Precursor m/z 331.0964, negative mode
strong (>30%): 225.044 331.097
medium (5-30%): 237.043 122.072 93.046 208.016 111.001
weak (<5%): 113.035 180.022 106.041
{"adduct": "[M-H]-", "candidate_formulas": "C16H17ClN4O2 (-1.0 ppm), C10H17F4N4O2P (+3.5 ppm), C9H13F5N6O2 (+5.0 ppm), C14H16N6O2S (-5.6 ppm); 79 CHNOPSFCl formulas within 10 ppm", "formula": "C16H17ClN4O2", "fragments": "237.043 C11H10ClN2O2-; 225.044 C10H10ClN2O2-; 122.072 C6H8N3-", "smiles": "c1cc(Cl)ccc1C(=O)NC(C)C(=O)N1CCc2[nH]ncc2C1", "instrument": "Bruker timsTOF Pro 2", "collision_energy": "20/40/60 eV combined", "ccs": "179.2"}
